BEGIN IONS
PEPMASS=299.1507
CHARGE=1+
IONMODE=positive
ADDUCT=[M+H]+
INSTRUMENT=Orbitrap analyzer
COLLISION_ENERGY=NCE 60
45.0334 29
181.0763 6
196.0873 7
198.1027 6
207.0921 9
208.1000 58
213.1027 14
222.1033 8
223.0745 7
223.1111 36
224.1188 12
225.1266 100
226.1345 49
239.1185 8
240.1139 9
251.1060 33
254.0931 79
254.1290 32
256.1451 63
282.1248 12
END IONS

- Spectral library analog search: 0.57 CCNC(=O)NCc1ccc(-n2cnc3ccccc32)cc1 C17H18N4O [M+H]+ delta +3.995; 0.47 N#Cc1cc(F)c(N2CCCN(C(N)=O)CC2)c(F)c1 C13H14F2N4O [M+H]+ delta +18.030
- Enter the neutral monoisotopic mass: 298.1430
- Possible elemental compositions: C8H20ClFN8O (+0.5 ppm), C13H27FO2S2 (-0.8 ppm), C16H18N4O2 (+1.5 ppm), C11H21F3N4S (-1.6 ppm), C14H23N2O3P (-4.0 ppm); 14 CHNOPSFCl formulas within 5 ppm
- Which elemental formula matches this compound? C16H18N4O2
- Major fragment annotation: 256.1451 C15H18N3O+; 254.0931 C14H12N3O2+; 208.1000 C14H12N2+
- Functional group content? methoxy, urea, pyridine
- Suggested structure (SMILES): O(C)Cc1cncc(-c2cnc3c(c2)CCCN3C(N)=O)c1
